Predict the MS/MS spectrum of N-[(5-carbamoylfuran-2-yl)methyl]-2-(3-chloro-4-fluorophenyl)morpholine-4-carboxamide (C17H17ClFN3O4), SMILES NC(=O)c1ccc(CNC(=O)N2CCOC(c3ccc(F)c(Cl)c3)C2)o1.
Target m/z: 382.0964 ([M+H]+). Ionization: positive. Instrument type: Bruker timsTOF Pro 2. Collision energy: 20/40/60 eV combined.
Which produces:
      m/z abundance
===================
  79.0179        16
  96.0447        17
 124.0397        77
 137.0641        10
 146.0532         9
 148.0565        13
 167.0456        10
 171.0253        10
 198.0486        11
 216.0589       100
 382.0960        57
